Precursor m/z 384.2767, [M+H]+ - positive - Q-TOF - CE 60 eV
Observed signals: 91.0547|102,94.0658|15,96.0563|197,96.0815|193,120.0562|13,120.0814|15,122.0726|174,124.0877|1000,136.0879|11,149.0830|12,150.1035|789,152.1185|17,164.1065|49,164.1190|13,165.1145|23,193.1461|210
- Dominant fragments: 193.1461 C10H17N4+; 164.1065 C10H14NO+; 150.1035 C8H12N3+; 124.0877 C6H10N3+; 122.0726 C6H8N3+; 96.0815 C6H10N+; 96.0563 C4H6N3+; 91.0547 C7H7+
- Based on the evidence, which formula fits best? C22H33N5O
- What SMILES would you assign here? CCn1cnnc1C1CCCN(CC(=O)N(Cc2ccccc2)C(C)(C)C)C1
